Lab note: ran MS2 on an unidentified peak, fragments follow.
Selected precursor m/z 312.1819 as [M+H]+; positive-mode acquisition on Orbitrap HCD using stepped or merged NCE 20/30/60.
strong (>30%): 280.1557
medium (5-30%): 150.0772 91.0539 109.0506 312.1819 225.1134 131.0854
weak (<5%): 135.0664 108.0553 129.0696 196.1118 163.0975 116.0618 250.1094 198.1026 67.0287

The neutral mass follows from [M+H]+ as 312.1819 - 1.0073 = 311.1746 Da.
Formula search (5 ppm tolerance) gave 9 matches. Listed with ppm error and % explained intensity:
C17H21N5O 0.0 ppm, 99%
C14H30FNOS2 -2.1 ppm, 59%
C9H25N7O3S +2.1 ppm, 61%
C14H22FN5O2 -3.6 ppm, 94%
Note: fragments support C17H21N5O best. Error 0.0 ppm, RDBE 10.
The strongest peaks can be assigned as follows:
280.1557 C16H18N5+, loss of methanol (CH4O)
150.0772 C6H8N5+, loss of C11H14O
135.0664 C6H7N4+, loss of C11H15NO
131.0854 C10H11+, loss of C7H11N5O
91.0539 C7H7+, loss of C10H15N5O
Compound: CCC(CNc1cc(C)nc2ncnn12)(OC)c1ccccc1; Formula: C17H21N5O
